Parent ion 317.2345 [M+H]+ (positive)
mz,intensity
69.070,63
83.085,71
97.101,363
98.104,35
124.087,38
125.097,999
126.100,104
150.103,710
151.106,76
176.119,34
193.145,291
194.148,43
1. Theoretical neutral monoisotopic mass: 316.2263
2. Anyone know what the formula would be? C18H28N4O
3. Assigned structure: Cc1cc(C)nc(N2CCN(C(=O)C3C(C)(C)C3(C)C)CC2)n1
4. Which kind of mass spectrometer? Bruker timsTOF Pro 2
5. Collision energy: 40 eV
6. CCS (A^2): 179.4
